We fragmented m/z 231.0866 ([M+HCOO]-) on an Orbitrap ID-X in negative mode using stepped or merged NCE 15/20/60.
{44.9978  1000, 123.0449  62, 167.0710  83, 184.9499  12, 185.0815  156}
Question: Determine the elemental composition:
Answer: C9H14O4
Question: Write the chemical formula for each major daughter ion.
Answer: 185.0815 C9H13O4-, 167.0710 C9H11O3-, 123.0449 C7H7O2-, 44.9978 CHO2-
Question: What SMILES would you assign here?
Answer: C(C1=CC(C(C)O)OC1=O)C(C)O
Question: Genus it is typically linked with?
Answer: Aspergillus
